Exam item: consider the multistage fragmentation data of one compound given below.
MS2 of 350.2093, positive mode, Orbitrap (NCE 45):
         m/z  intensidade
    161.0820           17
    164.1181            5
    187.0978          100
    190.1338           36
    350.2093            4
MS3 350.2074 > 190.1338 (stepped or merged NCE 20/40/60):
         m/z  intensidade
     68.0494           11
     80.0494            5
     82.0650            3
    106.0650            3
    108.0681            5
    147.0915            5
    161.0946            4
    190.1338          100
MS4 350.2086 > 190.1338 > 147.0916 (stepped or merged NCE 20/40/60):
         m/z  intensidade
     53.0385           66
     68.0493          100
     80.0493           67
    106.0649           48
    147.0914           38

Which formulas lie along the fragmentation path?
C19H24N7+ -(C8H8N4)-> C11H16N3+ -(C2H5N)-> C9H11N2+
Question: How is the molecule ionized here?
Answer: [M+H]+
Question: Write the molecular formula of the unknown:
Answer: C19H23N7
Question: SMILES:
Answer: Cc1nc(C2CC2)nc(N2CCN(c3ncnc4[nH]ccc34)CC2)c1C
